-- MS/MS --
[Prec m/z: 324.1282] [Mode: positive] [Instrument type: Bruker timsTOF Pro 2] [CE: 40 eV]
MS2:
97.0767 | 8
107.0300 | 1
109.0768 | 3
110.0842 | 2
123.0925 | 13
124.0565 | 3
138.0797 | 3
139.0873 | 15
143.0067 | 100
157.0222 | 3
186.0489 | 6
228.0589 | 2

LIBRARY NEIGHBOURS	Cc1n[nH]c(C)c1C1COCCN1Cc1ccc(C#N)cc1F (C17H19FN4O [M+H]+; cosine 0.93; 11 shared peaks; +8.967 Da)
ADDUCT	[M+H]+
FORMULA	C16H19ClFN3O
SMILES	Cc1n[nH]c(C)c1C1COCCN1Cc1cc(F)ccc1Cl
NAME	4-[(2-chloro-5-fluorophenyl)methyl]-3-(3,5-dimethyl-1H-pyrazol-4-yl)morpholine
